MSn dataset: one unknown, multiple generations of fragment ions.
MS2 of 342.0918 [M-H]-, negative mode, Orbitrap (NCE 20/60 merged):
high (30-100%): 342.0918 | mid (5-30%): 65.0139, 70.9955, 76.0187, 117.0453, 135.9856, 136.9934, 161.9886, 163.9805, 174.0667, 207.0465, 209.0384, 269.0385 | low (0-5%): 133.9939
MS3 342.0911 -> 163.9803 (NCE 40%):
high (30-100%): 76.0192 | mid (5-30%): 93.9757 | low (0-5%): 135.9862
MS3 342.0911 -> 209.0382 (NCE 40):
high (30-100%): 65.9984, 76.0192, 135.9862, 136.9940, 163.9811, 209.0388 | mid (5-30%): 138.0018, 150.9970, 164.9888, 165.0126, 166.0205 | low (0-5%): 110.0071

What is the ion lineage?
C17H16N3O3S- -(C10H14N2O)-> C7H2NO2S-
- Give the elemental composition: C17H17N3O3S
- Molecular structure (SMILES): Cc1c(C(=O)N(C)C)sc2[nH]c(=O)n(Cc3ccccc3)c(=O)c12
